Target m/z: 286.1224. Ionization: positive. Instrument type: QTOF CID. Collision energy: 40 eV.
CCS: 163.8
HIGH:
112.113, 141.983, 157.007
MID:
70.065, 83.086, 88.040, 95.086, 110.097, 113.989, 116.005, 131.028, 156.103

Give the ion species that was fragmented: [M+H]+. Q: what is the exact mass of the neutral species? 285.1147. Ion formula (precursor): C12H20N3O3S+. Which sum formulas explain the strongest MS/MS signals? 157.007 C5H5N2O2S+; 141.983 C4H2N2O2S+; 131.028 C4H7N2OS+; 113.989 C3H2N2OS+; 112.113 C7H14N+; 110.097 C7H12N+; 95.086 C7H11+; 83.086 C6H11+. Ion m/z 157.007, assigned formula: C5H5N2O2S+. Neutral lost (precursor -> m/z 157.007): C7H15NO. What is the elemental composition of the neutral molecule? C12H19N3O3S. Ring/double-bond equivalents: 5. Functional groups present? alcohol; methoxy; urea; thiazole. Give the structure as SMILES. COc1cnc(NC(=O)N2CCCC(C)(O)CC2)s1. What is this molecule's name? 4-hydroxy-N-(5-methoxy-1,3-thiazol-2-yl)-4-methylazepane-1-carboxamide.
